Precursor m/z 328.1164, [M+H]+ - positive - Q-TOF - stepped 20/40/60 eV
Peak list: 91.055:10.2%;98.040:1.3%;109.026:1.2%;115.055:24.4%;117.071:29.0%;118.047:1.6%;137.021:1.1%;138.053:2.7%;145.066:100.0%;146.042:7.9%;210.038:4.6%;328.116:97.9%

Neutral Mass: 327.1082
Precursor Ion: C16H17F3NO3+
Fragments: 210.038 C7H7F3NO3+; 115.055 C9H7+; 91.055 C7H7+
Diagnostic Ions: 91.055 = benzyl/tropylium
Formula: C16H16F3NO3
Rdbe: 8
Groups: carboxylic acid, amide, benzene ring, pyrrolidine, trifluoromethyl
Smiles: O=C(c1ccc2c(c1)CCC2)N1CCC(C(=O)O)(C(F)(F)F)C1
